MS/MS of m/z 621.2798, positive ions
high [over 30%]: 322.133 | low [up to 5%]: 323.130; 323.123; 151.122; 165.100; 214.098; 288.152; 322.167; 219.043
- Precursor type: [2M+Na]+
- Anyone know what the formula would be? C14H19F2N3O2
- SMILES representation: [nH]1nc(CC)c(CC)c(CNC(=O)C2CC2C(F)F)c1=O
- Which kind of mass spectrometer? Bruker timsTOF Pro 2
- CE: 60 eV
- Collision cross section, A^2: 249.8
